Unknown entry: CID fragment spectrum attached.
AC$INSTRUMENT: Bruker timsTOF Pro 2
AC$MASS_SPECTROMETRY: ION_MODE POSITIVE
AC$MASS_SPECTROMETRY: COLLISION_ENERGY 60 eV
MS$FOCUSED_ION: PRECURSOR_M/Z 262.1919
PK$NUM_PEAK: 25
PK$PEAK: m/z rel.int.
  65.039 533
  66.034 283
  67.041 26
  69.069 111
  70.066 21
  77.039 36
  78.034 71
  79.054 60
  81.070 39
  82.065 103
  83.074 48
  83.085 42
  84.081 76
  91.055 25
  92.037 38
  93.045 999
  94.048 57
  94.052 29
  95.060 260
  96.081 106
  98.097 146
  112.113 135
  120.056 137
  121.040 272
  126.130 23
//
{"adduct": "[M+H]+", "formula": "C15H23N3O", "groups": "amide; piperidine", "smiles": "CCC1(CC)CCCN(C(=O)c2ccc(C)nn2)C1"}
